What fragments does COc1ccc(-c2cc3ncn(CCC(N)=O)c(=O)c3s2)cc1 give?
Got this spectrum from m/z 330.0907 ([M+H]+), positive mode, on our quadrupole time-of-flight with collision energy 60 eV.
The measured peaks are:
216.0355 100 C11H8N2OS+
244.0308 24 C12H8N2O2S+
259.0537 7 C13H11N2O2S+
170.0614 6
177.0366 5
160.0761 4
72.0444 3 C3H6NO+
187.0335 2
CCS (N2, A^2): 178.8
